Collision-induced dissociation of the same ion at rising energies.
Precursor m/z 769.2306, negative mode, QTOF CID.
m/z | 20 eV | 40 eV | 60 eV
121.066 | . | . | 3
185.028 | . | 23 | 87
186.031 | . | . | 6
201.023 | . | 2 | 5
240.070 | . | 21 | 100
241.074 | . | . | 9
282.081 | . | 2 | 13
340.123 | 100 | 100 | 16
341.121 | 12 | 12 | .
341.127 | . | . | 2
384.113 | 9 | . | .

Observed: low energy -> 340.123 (C16H22NO5S-) base peak; high energy -> 240.070 (C11H14NO3S-) base peak.
Anyone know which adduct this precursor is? [2M-H]-. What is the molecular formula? C17H23NO7S. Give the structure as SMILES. COc1ccc(S(=O)(=O)N2CC(C)OC3(CCOC3)C2)c(CC(=O)O)c1. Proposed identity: 2-[5-methoxy-2-({7-methyl-2,6-dioxa-9-azaspiro[4.5]decan-9-yl}sulfonyl)phenyl]acetic acid.
